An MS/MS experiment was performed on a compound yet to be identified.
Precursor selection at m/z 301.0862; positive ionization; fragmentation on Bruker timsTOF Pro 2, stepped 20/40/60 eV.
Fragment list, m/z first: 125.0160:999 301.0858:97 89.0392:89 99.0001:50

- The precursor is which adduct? [M+H]+
- What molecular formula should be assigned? C15H13ClN4O
- Predicted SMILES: c1cc(Cn2ncc3c(=O)n(CC=C)cnc32)ccc1Cl
